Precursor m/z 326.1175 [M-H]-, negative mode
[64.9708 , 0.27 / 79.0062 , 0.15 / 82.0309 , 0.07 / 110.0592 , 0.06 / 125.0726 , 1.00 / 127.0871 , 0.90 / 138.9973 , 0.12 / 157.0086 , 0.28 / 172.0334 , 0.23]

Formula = C14H21N3O4S
Fragments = 157.0086 C5H5N2O2S-, 127.0871 C6H11N2O-, 125.0726 C6H9N2O-, 79.0062 C4HNO-, 64.9708 HO2S-
Groups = lactam, sulfonamide, pyrrolidine, furan
Smiles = CN1CC(NS(=O)(=O)N2CCCC2c2ccco2)CCC1=O
Instrument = Bruker timsTOF Pro 2
Collision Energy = 60 eV
Ccs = 174.7
